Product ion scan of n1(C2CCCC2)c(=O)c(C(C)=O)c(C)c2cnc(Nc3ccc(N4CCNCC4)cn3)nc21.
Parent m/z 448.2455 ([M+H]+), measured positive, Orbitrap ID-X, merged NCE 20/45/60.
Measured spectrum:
ions = {
    380.183: (100, "C19H22N7O2+"),
    448.245: (85, "C24H30N7O2+"),
    83.060: (34, "C4H7N2+"),
    162.102: (21, "C9H12N3+"),
    319.130: (20, "C17H15N6O+"),
    201.077: (16, "C10H9N4O+"),
    56.049: (12, "C3H6N+"),
    362.172: (12, "C19H20N7O+"),
    307.130: (12, "C16H15N6O+"),
    337.141: (11, "C17H17N6O2+"),
    323.125: (11, "C16H15N6O2+"),
    298.130: 11
}
